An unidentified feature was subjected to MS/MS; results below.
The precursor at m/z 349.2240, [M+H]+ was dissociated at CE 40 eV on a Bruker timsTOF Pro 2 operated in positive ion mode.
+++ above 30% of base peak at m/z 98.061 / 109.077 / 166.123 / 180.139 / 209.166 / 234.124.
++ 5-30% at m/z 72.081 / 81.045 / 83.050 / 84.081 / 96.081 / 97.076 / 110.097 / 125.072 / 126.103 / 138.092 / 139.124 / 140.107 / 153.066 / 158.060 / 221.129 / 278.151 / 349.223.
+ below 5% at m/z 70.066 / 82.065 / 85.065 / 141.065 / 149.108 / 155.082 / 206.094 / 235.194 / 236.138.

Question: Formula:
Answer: C18H28N4O3
Question: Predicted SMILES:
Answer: O=c1cc(CN2CCC(CC(=O)N3CCCC3)CC2)n(C)c(=O)n1C
